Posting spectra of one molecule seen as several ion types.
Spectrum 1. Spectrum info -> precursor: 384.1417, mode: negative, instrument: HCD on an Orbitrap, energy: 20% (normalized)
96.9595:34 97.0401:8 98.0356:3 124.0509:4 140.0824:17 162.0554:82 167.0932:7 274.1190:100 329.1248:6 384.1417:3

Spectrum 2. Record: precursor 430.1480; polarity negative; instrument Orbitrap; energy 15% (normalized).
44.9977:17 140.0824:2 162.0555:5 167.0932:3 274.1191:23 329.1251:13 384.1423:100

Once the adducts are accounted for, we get 385.1490 from 384.1417 as [M-H]-; 385.1498 from 430.1480 as [M+HCOO]-.
{"formula": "C17H19N7O4", "fragments": "from the [M-H]- precursor, 274.1190 C14H16N3O3-; 167.0932 C7H11N4O-; 162.0554 C9H8NO2-", "smiles": "Cc1oc(-c2ccco2)nc1CC(=O)N1CCN(C(=O)Cn2cnnn2)CC1"}
